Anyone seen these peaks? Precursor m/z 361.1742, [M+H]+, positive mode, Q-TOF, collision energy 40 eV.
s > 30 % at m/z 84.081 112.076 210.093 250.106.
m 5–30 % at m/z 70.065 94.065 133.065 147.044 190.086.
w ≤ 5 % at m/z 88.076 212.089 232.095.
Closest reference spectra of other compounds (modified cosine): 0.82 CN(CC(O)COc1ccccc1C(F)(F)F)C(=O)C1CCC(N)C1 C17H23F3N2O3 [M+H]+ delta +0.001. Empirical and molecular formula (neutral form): C17H23F3N2O3. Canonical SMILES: C1CC(C(=O)N(C)CC(O)COc2ccccc2C(F)(F)F)CCN1.
